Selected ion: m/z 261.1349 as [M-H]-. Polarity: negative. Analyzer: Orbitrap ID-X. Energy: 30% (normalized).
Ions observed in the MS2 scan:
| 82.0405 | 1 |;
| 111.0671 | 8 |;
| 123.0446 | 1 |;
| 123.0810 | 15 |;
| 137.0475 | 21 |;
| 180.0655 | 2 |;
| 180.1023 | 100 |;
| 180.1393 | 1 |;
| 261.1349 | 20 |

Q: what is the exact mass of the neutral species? 262.1430
From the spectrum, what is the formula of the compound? C13H18N4O2
Groups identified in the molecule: amide, furan
Report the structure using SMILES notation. Cc1oc(C(C)C)cc1C(=O)N(C)Cc1ncn[nH]1
